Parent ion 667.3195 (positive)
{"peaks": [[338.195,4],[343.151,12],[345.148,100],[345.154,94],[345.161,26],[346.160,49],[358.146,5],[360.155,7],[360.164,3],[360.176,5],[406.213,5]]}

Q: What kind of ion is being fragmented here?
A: [2M+Na]+
Q: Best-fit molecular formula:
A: C15H22N4O4
Q: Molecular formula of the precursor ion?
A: C30H44N8NaO8+
Q: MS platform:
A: Bruker timsTOF Pro 2
Q: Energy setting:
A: 20 eV
Q: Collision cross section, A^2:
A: 246.3
